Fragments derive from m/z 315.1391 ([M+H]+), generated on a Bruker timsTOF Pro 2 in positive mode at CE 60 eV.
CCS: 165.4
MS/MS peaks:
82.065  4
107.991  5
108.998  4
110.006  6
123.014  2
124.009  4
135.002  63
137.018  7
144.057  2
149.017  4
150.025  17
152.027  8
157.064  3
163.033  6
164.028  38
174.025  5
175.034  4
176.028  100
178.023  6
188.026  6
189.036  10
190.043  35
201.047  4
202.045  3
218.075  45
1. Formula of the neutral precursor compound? C15H18N6S
2. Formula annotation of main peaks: 218.075 C11H12N3S+, 176.028 C8H6N3S+, 135.002 C6H3N2S+
3. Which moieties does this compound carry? pyrrolidine, thiophene, pyrimidine
4. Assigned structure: C1CCC(Cn2nc(C)nc2C)N1c1ncnc2sccc12
